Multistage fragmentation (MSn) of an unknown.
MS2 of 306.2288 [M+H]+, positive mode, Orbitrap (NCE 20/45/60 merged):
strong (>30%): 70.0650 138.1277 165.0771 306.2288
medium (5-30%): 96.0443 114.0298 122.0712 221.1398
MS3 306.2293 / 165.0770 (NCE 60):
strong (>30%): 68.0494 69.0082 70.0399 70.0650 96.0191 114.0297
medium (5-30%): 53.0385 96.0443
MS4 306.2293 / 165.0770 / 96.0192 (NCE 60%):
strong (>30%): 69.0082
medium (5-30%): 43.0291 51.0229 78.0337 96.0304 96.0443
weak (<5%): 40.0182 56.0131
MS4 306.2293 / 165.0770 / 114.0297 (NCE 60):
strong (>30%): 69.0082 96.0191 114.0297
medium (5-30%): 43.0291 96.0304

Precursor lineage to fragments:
C16H28N5O+, minus C9H19N gives C7H9N4O+, minus C4H7N gives C3H2N3O+
{"formula": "C16H27N5O", "smiles": "CC(C)(C)n1cnc(C(=O)NC2CC(N3CCCCC3)C2)n1", "name": "1-tert-butyl-N-[3-(piperidin-1-yl)cyclobutyl]-1H-1,2,4-triazole-3-carboxamide"}
